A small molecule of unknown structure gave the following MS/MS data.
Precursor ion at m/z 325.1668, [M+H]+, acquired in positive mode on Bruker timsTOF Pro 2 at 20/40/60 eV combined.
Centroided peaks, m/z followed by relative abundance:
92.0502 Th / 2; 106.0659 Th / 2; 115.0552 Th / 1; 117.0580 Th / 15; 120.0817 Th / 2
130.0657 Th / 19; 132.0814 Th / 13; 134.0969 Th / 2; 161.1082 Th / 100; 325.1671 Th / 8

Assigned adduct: [M+H]+. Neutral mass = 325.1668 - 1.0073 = 324.1595 Da.
33 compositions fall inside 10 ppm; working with C18H20N4O2 (+2.8 ppm; RDBE 11).
MS2 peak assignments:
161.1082 C10H13N2+, loss of C8H8N2O2
132.0814 C9H10N+, loss of C9H11N3O2
130.0657 C9H8N+, loss of C9H13N3O2
117.0580 C8H7N+, loss of C10H14N3O2
Observed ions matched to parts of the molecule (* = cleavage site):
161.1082 *CN1CCC(c2cccnc2)C1
132.0814 *CCC(C*)c1cccnc1
130.0657 *CCC(C*)c1cccnc1
Taken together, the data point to Cc1cc(-c2nnc(CN3CCC(c4cccnc4)C3)o2)c(C)o1 (C18H20N4O2).
